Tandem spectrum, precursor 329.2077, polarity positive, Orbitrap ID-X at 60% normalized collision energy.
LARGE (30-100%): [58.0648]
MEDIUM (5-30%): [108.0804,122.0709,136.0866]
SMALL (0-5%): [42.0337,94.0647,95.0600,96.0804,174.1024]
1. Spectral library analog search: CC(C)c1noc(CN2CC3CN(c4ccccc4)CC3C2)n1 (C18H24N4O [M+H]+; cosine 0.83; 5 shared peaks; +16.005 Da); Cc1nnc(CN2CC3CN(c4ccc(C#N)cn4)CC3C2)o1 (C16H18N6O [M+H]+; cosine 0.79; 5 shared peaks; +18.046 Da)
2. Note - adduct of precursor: [M+H]+
3. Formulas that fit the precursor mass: C12H24F4N6 (+1.7 ppm), C17H24N6O (-2.2 ppm), C19H27F3O (-3.0 ppm), C10H29N6O4P (+5.0 ppm); 13 CHNOPSFCl formulas within 5 ppm
4. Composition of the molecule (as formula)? C17H24N6O
5. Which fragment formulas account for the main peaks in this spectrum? 174.1024 C10H12N3+; 136.0866 C7H10N3+; 122.0709 C6H8N3+; 108.0804 C7H10N+; 58.0648 C3H8N+
6. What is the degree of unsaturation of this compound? 9
7. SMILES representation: Cc1ccc(N2CC3CN(Cc4nc(C(C)C)no4)CC3C2)nn1
